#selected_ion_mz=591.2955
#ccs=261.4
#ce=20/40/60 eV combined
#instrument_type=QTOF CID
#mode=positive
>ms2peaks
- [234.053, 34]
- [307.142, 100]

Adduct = [2M+Na]+
Neutral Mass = 284.1525
Formula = C17H20N2O2
Precursor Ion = C34H40N4NaO4+
Fragments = 307.142 C17H20N2NaO2+; 234.053 C13H9NNaO2+
Smiles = CCN(CC)C(=O)c1cc(-c2ccccc2)c(C)[nH]c1=O
